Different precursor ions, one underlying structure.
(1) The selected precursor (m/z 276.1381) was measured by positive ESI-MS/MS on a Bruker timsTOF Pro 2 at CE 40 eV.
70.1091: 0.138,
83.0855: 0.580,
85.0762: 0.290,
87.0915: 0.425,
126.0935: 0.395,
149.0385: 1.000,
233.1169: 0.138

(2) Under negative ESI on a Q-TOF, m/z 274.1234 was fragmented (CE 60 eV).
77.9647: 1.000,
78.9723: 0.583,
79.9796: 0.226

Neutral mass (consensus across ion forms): 275.1308 from 276.1381 as [M+H]+; 275.1307 from 274.1234 as [M-H]-
FORMULA: C11H21N3O3S
FRAGMENTS: from the [M+H]+ precursor, 149.0385 C4H9N2O2S+, 87.0915 C4H11N2+, 85.0762 C4H9N2+, 83.0855 C6H11+
SMILES: C1CN(C(=O)C(C)(C)C2CC2)CCN1S(N)(=O)=O
